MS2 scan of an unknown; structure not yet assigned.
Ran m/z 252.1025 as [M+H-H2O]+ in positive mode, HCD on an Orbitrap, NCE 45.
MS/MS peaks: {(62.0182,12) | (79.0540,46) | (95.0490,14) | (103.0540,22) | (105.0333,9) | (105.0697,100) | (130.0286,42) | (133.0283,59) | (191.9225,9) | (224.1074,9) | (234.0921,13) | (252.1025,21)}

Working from [M+H-H2O]+: M = 252.1025 + 17.0033 = 269.1058 Da.
Candidate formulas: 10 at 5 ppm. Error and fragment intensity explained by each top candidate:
C9H15N7OS -0.3 ppm, 54%
C7H17FN5O3P +1.8 ppm, 91%
C13H16FNO4 -2.0 ppm, 94%
C16H15NO3 +2.2 ppm, 94%
Coverage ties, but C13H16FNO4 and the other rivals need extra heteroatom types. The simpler C16H15NO3 is right (+2.2 ppm; RDBE 10).
The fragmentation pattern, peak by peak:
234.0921 C16H12NO+, loss of water (H2O)
133.0283 C8H5O2+, loss of C8H9N
130.0286 C8H4NO+, loss of C8H10O
105.0697 C8H9+, loss of C8H5NO2
103.0540 C8H7+, loss of C8H7NO2
95.0490 C6H7O+, loss of C10H7NO
79.0540 C6H7+, loss of C10H7NO2
Everything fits Ftaxilide, C16H15NO3, SMILES Cc1cccc(C)c1NC(=O)c1ccccc1C(=O)O.
